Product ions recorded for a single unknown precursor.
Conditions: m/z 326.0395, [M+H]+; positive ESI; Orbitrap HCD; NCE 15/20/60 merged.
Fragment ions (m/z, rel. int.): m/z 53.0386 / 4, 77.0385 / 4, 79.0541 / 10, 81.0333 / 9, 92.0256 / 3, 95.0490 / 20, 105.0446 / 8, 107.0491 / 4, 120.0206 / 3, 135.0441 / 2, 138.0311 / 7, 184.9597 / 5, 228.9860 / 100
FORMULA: C14H16BrNO3
SMILES: COc1cc(CNCc2ccco2)cc(Br)c1OC
